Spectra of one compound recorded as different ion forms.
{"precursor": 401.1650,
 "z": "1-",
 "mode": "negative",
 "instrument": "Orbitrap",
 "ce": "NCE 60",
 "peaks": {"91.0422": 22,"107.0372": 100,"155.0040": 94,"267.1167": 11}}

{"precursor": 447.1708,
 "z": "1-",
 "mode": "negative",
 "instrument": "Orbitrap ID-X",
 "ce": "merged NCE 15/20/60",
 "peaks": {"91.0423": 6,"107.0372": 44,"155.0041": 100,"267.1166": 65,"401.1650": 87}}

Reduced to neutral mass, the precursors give 402.1723 from 401.1650 as [M-H]-; 402.1726 from 447.1708 as [M+HCOO]-.
1. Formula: C20H26N4O3S
2. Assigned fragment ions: from the [M-H]- precursor, 267.1167 C13H19N2O2S-; 91.0422 C6H5N-
3. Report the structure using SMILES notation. CC1CC(C)CN(S(=O)(=O)c2ccc(NC(=O)NCc3cccnc3)cc2)C1
